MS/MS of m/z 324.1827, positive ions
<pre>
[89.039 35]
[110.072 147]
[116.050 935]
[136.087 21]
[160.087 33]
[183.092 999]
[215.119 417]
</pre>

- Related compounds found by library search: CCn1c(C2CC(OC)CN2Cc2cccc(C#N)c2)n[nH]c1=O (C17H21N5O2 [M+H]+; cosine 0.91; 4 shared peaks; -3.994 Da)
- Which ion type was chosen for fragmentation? [M+H]+
- what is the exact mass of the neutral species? 323.1746
- Elemental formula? C18H21N5O
- Assign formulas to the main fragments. 215.119 C13H15N2O+, 183.092 C12H11N2+, 116.050 C8H6N+
- Structure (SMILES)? COC1CC(c2nc(C3CC3)n[nH]2)N(Cc2cccc(C#N)c2)C1
- MS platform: Bruker timsTOF Pro 2
- Which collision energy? 40 eV
- CCS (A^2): 179.5
